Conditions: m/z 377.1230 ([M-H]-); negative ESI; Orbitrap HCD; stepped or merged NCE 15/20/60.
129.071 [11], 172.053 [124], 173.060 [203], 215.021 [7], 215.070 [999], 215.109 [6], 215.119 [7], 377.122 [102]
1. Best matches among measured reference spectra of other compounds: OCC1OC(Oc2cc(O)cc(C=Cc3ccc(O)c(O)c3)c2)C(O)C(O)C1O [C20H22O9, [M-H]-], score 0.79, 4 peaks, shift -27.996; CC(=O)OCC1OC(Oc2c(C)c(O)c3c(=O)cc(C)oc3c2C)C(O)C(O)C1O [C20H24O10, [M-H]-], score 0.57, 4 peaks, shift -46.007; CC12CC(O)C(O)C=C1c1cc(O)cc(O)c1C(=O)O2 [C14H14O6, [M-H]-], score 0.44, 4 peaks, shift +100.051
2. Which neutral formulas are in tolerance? C19H22O8 (-3.2 ppm), C22H25Cl2F (-3.9 ppm), C11H24ClFN4O7 (-3.9 ppm); 63 CHNOPSFCl formulas within 5 ppm
3. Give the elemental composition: C19H22O8
4. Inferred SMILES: C1(O)C(O)C(CO)OC(Oc2c(C(C)=O)c(C)cc3cccc(O)c23)C1O
5. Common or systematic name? Ethanone, 1-[1-(beta-D-glucopyranosyloxy)-8-hydroxy-3-methyl-2-naphthalenyl]-
